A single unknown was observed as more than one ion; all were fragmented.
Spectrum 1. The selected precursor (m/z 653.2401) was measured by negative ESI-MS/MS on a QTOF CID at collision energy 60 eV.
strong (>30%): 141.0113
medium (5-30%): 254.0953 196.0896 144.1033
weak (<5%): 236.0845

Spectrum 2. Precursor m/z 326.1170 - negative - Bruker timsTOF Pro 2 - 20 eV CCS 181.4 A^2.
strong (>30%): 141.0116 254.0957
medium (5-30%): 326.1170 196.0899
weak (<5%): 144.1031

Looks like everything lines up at 327.1237 from 653.2401 as [2M-H]-, 327.1243 from 326.1170 as [M-H]- neutral.
{"formula": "C16H22ClNO4", "fragments": "from the [2M-H]- precursor, 254.0953 C13H17ClNO2-; 196.0896 C11H15ClN-; 144.1033 C7H14NO2-; 141.0113 C7H6ClO-", "smiles": "Cc1c(Cl)cccc1OCC(=O)N(CCC(=O)O)CC(C)C"}
